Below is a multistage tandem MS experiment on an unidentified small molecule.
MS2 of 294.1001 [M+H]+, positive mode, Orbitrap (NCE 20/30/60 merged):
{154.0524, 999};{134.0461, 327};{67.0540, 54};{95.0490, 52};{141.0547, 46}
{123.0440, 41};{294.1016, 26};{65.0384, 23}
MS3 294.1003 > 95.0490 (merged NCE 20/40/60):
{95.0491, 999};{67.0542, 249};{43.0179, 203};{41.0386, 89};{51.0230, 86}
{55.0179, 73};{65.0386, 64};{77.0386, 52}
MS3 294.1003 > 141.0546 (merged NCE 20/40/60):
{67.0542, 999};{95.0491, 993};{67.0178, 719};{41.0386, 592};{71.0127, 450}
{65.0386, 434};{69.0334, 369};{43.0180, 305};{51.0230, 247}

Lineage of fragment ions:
C12H13FN5O3+ -(C6H6FN5O2)-> C6H7O+
C12H13FN5O3+ -(C5H4FN5)-> C7H9O3+
Formula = C12H12FN5O3
Smiles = C#CC1(CO)OC(n2cnc3c(N)nc(F)nc32)CC1O
Name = Islatravir
